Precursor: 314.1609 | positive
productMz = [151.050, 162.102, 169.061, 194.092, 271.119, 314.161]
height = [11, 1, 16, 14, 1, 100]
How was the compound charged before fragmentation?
[M+H]+
Formula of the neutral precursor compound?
C16H19N5O2
What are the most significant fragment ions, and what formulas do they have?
194.092 C9H12N3O2+, 151.050 C7H7N2O2+
SMILES:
n1ccccc1N1CCN(C(=O)c2cc3n(n2)CCCO3)CC1
Instrument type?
Orbitrap ID-X
Collision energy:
20% (normalized)
